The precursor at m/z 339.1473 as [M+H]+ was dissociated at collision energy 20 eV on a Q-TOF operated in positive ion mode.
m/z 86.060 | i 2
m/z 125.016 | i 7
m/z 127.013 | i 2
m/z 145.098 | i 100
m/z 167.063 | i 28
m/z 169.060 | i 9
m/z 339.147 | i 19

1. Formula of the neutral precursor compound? C17H23ClN2O3
2. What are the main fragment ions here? 167.063 C10H12Cl+, 145.098 C6H13N2O2+, 125.016 C7H6Cl+
3. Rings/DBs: 7
4. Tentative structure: c1(Cl)cccc(C(C(=O)N2CCOC(C(=O)NC)C2)C(C)C)c1
